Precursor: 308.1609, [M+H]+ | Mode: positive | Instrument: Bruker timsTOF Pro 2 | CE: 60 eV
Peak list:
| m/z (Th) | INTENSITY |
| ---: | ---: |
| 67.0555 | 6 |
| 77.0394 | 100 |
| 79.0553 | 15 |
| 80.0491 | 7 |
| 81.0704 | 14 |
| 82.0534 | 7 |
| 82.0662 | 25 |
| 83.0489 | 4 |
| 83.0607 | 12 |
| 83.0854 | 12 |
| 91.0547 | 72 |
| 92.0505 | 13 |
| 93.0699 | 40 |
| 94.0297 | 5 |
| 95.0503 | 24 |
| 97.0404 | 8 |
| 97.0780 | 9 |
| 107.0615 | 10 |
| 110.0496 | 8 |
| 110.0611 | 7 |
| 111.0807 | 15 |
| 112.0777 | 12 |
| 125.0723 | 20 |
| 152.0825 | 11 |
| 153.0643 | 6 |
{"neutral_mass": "307.1532", "precursor_ion": "C15H22N3O4+", "fragments": "125.0723 C6H9N2O+, 111.0807 C7H11O+, 95.0503 C6H7O+, 93.0699 C7H9+, 91.0547 C7H7+, 82.0662 C5H8N+, 79.0553 C6H7+, 77.0394 C6H5+", "formula": "C15H21N3O4", "smiles": "C12CCC(CC1(C)C(=O)N1CCC(c3n[nH]c(=O)o3)CC1)O2"}
